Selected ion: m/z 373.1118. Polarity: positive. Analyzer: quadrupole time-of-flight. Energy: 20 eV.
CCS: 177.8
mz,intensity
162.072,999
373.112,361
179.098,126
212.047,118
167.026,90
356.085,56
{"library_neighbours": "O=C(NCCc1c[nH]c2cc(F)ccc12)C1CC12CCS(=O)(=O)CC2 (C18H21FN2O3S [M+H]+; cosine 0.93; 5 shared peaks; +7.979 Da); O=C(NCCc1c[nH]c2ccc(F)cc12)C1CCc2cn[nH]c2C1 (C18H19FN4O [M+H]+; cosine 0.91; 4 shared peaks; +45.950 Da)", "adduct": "[M+H]+", "neutral_mass": "372.1041", "formula": "C20H18ClFN2O2", "precursor_ion": "C20H19ClFN2O2+", "rdbe": "12", "groups": "amide; benzene ring; indole; aryl fluoride; aryl chloride", "smiles": "Fc1ccc2c(CCNC(=O)Cc3cc(Cl)cc4c3OCC4)c[nH]c2c1"}
